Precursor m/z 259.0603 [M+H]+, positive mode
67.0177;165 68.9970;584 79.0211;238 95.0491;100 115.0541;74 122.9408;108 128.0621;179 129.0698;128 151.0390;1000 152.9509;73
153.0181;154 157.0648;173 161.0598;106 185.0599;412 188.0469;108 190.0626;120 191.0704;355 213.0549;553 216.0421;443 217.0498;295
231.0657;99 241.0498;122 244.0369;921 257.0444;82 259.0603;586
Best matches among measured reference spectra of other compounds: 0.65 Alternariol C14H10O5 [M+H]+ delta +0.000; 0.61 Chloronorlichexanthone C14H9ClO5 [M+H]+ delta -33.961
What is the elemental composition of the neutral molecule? C14H10O5
Please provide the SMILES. c1(O)cc(O)cc2oc3cc(O)cc(C)c3c(=O)c12
Record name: Norlichexanthone
Which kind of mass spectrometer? Orbitrap ID-X
Energy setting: NCE 60
